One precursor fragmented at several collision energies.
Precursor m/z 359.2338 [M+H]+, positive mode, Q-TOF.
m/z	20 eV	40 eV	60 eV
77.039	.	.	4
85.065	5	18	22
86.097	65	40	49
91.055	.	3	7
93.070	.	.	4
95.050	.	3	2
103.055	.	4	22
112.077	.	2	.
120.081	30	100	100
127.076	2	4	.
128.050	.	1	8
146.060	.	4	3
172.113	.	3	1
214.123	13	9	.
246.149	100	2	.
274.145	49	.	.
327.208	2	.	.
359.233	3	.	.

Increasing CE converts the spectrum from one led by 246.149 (C15H20NO2+) to one led by 120.081 (C8H10N+).
1. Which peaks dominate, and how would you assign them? 274.145 C16H20NO3+; 246.149 C15H20NO2+; 214.123 C14H16NO+; 120.081 C8H10N+; 103.055 C8H7+; 86.097 C5H12N+; 85.065 C5H9O+
2. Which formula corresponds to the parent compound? C21H30N2O3
3. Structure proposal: C1CCCN(C(=O)C(Cc2ccccc2)NC(=O)CC2(OC)CCC2)C1
4. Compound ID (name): 2-(1-methoxycyclobutyl)-N-[1-oxo-3-phenyl-1-(piperidin-1-yl)propan-2-yl]acetamide
